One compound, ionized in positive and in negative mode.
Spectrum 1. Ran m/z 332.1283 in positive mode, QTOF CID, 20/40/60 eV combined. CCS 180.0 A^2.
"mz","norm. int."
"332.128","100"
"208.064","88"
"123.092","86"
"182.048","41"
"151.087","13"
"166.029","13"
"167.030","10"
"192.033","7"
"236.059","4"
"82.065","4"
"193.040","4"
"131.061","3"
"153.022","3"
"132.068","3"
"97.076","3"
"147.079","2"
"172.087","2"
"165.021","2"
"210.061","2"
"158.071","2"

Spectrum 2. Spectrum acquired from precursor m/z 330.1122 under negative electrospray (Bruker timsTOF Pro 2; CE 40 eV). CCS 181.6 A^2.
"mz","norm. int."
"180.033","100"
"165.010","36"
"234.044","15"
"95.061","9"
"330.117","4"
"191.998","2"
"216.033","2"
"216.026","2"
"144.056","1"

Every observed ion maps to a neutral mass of 331.1210 from 332.1283 as [M+H]+, 331.1195 from 330.1122 as [M-H]-.
Q: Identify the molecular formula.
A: C16H18ClN5O
Q: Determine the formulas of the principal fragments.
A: from the [M+H]+ precursor, 208.064 C10H11ClN3+; 192.033 C9H7ClN3+; 182.048 C8H9ClN3+; 151.087 C8H11N2O+; 123.092 C7H11N2+
Q: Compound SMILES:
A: Cc1cc(C)n(C(C)C(=O)Nc2nc3cccc(Cl)c3n2C)n1
